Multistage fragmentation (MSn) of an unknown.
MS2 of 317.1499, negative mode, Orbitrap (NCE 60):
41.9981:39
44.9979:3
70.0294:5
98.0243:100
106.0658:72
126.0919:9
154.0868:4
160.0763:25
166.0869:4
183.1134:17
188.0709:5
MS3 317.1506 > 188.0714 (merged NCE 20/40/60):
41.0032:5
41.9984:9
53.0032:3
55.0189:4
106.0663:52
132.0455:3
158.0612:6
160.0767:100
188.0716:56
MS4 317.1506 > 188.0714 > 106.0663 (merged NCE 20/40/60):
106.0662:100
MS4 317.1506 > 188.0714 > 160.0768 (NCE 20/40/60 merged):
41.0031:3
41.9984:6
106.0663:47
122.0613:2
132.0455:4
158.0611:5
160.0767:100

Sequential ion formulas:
C17H21N2O4- -(C6H11NO2)-> C11H10NO2- -(C4H2O2)-> C7H8N-
C17H21N2O4- -(C6H11NO2)-> C11H10NO2- -(CO)-> C10H10NO-
{"adduct": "[M-H]-", "formula": "C17H22N2O4", "smiles": "Cc1ccc(NC(=O)C2CC(=O)N(CC(C)C)C2)cc1C(=O)O"}
